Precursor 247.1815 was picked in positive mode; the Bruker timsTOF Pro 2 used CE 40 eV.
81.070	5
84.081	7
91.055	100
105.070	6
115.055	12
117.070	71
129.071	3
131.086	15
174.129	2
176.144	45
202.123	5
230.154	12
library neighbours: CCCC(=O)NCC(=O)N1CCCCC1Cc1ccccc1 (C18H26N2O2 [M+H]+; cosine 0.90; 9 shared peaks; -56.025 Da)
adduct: [M+H]+
candidate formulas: C12H23FN2O2 (-0.5 ppm), C13H27O2P (-2.6 ppm), C14H27ClO (-3.3 ppm), C15H22N2O (+4.1 ppm), C12H26N2OS (-9.6 ppm)
formula: C15H22N2O
groups: amide; primary amine; benzene ring; piperidine
smiles: C1(Cc2ccccc2)CCCCN1C(=O)CCN
